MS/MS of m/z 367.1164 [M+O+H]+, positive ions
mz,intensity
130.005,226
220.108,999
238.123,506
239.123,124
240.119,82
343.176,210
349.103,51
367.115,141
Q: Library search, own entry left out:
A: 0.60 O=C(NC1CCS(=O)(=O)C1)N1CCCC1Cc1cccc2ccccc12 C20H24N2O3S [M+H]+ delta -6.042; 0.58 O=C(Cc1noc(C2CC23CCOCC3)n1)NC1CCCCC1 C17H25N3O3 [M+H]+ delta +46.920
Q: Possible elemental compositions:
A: C13H23Cl2F3N2O (+0.7 ppm), C16H19ClN4O3 (-1.0 ppm), C13H26Cl2F2N2S (-5.6 ppm), C22H22S2 (-6.0 ppm); 100 CHNOPSFCl formulas within 10 ppm
Q: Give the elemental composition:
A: C16H19ClN4O3
Q: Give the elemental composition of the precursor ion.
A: C16H20ClN4O4+
Q: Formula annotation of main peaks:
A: 220.108 C11H14N3O2+, 130.005 C5H5ClNO+
Q: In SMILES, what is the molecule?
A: CC1Cc2c(C(=O)NCCOc3cncc(Cl)c3)n[nH]c2C(C)O1
Q: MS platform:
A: Bruker timsTOF Pro 2
Q: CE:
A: 20 eV
Q: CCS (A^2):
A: 175.3
